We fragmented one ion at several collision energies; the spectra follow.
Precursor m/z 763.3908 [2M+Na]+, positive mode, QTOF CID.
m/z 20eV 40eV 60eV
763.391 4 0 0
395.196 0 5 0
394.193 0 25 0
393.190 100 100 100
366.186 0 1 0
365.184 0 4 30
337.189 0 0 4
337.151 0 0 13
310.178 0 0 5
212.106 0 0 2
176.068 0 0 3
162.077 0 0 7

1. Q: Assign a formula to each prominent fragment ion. 393.190 C20H26N4NaO3+
2. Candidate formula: C20H26N4O3
3. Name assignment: N-{[1-(2-methoxyphenyl)cyclobutyl]methyl}-1-[(3-methyloxetan-3-yl)methyl]-1H-1,2,3-triazole-4-carboxamide
4. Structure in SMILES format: c1cccc(C2(CNC(=O)c3cn(CC4(C)COC4)nn3)CCC2)c1OC
